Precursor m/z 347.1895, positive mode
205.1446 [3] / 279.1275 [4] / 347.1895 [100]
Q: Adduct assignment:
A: [M+H]+
Q: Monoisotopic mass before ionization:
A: 346.1827
Q: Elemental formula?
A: C18H26N4OS
Q: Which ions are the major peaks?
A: 279.1275 C13H19N4OS+
Q: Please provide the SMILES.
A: Cc1ccc(N2CC3CN(C(=O)CSC4CCCC4)CC3C2)nn1
Q: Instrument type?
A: Orbitrap ID-X
Q: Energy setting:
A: NCE 20%
